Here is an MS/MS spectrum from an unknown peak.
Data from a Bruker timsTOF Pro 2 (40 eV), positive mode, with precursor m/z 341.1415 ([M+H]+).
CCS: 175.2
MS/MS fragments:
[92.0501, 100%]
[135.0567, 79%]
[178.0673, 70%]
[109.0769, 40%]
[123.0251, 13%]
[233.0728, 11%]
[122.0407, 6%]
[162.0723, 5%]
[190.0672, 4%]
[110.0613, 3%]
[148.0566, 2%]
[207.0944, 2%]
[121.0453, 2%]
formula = C18H17FN4O2
groups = urea; benzene ring; pyridine; aryl fluoride
smiles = O=C(NCCc1coc(-c2ccc(F)cc2)n1)NCc1ccccn1
name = 3-{2-[2-(4-fluorophenyl)-1,3-oxazol-4-yl]ethyl}-1-[(pyridin-2-yl)methyl]urea
